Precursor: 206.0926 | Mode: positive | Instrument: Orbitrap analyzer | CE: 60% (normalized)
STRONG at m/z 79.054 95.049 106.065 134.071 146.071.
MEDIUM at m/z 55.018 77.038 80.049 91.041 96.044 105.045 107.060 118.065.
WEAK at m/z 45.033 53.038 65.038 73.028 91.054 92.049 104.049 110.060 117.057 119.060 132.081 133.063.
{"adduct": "[M+H]+", "formula": "C10H11N3O2", "smiles": "c1nc2nn(CCC(=O)O)cc2cc1C", "name": "3-(5-methyl-2H-pyrazolo[3,4-b]pyridin-2-yl)propanoic acid"}
